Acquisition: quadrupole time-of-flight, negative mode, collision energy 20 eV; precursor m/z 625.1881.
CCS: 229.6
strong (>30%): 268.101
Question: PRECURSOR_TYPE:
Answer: [2M-H]-
Question: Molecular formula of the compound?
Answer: C14H19NO5S
Question: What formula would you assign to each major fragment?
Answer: 268.101 C13H18NO3S-
Question: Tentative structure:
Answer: COC1CCN(S(=O)(=O)c2ccc(CC(=O)O)cc2)CC1
Question: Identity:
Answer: 2-{4-[(4-methoxypiperidin-1-yl)sulfonyl]phenyl}acetic acid
